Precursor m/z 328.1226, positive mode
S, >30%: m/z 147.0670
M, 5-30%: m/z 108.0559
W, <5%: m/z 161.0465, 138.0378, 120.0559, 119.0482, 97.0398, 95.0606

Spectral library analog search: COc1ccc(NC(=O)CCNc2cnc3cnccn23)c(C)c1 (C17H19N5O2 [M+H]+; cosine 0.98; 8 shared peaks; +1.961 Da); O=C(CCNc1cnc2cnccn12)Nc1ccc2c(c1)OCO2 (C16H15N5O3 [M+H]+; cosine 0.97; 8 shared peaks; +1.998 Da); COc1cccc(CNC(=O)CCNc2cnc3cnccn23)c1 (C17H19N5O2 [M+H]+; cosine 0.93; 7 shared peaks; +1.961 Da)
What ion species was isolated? [M+H]+
If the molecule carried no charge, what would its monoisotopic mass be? 327.1154
Formula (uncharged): C16H17N5OS
Which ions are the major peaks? 147.0670 C7H7N4+
Double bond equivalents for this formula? 11
What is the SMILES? CSc1ccc(NC(=O)CCNc2cnc3cnccn23)cc1
Compound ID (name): 3-({IMIDAZO[1,2-A]PYRAZIN-3-YL}AMINO)-N-[4-(METHYLSULFANYL)PHENYL]PROPANAMIDE
Instrument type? Orbitrap ID-X
Energy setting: 60% (normalized)
